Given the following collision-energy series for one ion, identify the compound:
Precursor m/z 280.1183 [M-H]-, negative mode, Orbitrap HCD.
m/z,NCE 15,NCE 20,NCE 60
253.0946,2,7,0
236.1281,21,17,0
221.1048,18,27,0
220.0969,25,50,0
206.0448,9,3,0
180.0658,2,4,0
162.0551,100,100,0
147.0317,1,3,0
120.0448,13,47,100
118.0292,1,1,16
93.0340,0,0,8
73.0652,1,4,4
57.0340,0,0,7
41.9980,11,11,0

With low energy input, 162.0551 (C9H8NO2-) is the prominent product ion; with high energy input, 120.0448 (C7H6NO-) is.
- For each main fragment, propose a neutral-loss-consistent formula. 236.1281 C13H18NO3-, 221.1048 C12H15NO3-, 220.0969 C12H14NO3-, 162.0551 C9H8NO2-, 120.0448 C7H6NO-, 118.0292 C7H4NO-, 41.9980 CNO-
- Elemental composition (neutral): C14H19NO5
- Candidate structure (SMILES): COc1ccccc1C(NC(=O)OC(C)(C)C)C(=O)O
